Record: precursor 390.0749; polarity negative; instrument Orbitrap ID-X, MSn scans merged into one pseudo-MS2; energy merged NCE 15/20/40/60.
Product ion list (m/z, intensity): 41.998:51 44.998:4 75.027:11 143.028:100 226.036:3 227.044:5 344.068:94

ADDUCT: [M+HCOO]-
NEUTRAL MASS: 345.0759
PRECURSOR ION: C15H15F3N3O4S-
FRAGMENTS: 344.068 C14H13F3N3O2S-; 143.028 C5H7N2OS-; 41.998 CNO-
NEUTRAL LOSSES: CH2O2 (formic acid from the adduct) to 344.068
DIAGNOSTIC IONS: 41.998 = cyanate
FORMULA: C14H14F3N3O2S
RDBE: 8
GROUPS: amide, thioether, benzene ring, trifluoromethyl
SMILES: CCCSc1nnc(CNC(=O)c2cccc(C(F)(F)F)c2)o1
